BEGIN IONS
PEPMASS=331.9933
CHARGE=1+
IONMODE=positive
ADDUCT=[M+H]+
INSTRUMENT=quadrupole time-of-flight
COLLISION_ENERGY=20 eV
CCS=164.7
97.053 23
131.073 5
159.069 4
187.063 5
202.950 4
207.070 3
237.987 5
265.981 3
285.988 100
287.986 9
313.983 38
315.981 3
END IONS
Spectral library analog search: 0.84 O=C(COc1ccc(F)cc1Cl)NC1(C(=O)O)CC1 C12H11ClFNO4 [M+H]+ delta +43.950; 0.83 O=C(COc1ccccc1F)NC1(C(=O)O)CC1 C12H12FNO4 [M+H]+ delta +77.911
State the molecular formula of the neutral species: C12H11BrFNO4
Identify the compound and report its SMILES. O=C(COc1ccc(Br)cc1F)NC1(C(=O)O)CC1
